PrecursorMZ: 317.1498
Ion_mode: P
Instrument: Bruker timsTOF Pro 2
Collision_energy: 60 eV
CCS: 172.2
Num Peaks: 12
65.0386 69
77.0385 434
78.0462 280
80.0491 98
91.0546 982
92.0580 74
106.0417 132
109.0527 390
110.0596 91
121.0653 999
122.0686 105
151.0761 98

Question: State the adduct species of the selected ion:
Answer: [M+H]+
Question: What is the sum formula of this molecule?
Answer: C17H20N2O4
Question: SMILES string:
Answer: COc1ccc(CN(C)C(=O)c2ccn(C)c(=O)c2)c(OC)c1
Question: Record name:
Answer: N-[(2,4-dimethoxyphenyl)methyl]-N,1-dimethyl-2-oxo-1,2-dihydropyridine-4-carboxamide
